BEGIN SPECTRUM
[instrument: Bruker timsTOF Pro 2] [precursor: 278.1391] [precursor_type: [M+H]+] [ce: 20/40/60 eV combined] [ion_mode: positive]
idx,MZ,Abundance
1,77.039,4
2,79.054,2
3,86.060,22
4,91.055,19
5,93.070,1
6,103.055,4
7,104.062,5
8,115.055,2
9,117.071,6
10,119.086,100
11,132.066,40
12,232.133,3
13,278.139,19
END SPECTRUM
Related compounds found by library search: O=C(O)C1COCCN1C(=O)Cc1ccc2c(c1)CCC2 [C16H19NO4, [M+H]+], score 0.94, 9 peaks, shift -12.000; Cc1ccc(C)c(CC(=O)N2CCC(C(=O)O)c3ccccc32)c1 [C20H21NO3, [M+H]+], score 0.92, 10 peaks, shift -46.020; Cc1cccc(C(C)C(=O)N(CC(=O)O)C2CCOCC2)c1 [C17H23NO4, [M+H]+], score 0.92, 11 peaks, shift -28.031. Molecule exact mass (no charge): 277.1314. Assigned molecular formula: C15H19NO4. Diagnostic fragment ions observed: 91.055 = benzyl/tropylium; 77.039 = phenyl. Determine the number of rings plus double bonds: 7. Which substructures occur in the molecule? carboxylic acid; amide; benzene ring; morpholine. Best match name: 4-[2-(2,5-dimethylphenyl)acetyl]morpholine-2-carboxylic acid. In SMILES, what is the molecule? Cc1ccc(C)c(CC(=O)N2CCOC(C(=O)O)C2)c1.
